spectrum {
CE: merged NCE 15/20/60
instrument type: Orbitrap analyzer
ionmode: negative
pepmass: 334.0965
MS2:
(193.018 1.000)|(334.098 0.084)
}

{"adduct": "[M-H]-", "formula": "C16H18ClN3O3", "fragments": "193.018 C9H6ClN2O-", "smiles": "O=C(Nc1cc(-c2cccc(Cl)c2)on1)NC1CCC(O)CC1"}
